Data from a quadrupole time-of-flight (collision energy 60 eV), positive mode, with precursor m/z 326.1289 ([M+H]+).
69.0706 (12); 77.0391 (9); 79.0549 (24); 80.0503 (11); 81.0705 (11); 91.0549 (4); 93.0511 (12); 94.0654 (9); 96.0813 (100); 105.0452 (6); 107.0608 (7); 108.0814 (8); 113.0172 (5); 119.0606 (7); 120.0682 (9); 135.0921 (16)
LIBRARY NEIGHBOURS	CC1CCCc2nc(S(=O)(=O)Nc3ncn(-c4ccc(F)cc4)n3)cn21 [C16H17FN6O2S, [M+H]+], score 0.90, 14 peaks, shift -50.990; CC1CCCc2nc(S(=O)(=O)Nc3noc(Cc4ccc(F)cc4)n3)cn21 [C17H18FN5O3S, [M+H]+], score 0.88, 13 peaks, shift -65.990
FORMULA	C13H19N5O3S
PRECURSOR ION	C13H20N5O3S+
FRAGMENTS	135.0921 C8H11N2+, 120.0682 C7H8N2+, 69.0706 C5H9+
SMILES	n1c(NS(=O)(=O)c2cn3c(n2)CCCC3C)noc1C(C)C
